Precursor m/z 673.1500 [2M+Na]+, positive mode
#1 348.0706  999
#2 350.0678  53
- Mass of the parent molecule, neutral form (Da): 325.0806
- Give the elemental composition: C15H19NO3S2
- Formula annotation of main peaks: 348.0706 C15H19NNaO3S2+
- MS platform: Bruker timsTOF Pro 2
- Which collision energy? 20 eV
- Collision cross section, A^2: 244.7
